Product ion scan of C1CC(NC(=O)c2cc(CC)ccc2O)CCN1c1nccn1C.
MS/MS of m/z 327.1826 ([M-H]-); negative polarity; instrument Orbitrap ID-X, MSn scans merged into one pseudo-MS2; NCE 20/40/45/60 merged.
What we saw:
[{41.9983, 5.5} CNO-; {106.0422, 14.9} C7H6O-; {121.0658, 50.4} C8H9O-; {131.0376, 6.8} C8H5NO-; {146.0610, 11.9} C9H8NO-; {163.0763, 5.3} C10H11O2-; {164.0714, 19.0} C9H10NO2-; {175.0638, 2.8} C10H9NO2-; {190.0872, 50.4} C11H12NO2-; {327.1826, 100.0} C18H23N4O2-]
